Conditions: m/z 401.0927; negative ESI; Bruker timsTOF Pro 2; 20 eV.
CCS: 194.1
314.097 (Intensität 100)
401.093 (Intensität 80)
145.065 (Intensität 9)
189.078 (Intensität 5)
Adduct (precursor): [M-H]-
Mass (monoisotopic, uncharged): 402.0998
Determine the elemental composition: C18H18N4O5S
Predicted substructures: carboxylic acid, aniline nitrogen, sulfonamide, benzene ring
Structure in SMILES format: Cc1ccc(S(=O)(=O)Nc2cccc(-n3cn[nH]c3=O)c2C)c(C)c1C(=O)O
